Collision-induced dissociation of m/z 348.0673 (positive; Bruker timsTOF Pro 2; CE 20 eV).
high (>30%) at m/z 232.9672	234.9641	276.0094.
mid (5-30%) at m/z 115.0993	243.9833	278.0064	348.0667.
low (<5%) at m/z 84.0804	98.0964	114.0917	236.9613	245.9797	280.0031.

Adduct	[M+H]+
Formula	C14H18ClNO5S
Smiles	N1(S(=O)(=O)c2ccc(Cl)cc2C(=O)OC)CCOCC1(C)C
